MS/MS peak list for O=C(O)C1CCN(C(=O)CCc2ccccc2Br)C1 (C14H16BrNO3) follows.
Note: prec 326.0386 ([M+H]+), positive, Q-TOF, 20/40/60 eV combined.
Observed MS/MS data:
116.071 999 C5H10NO2+
104.062 606 C8H8+
98.060 484 C5H8NO+
326.039 375 C14H17BrNO3+
182.981 337 C8H8Br+
168.965 194 C7H6Br+
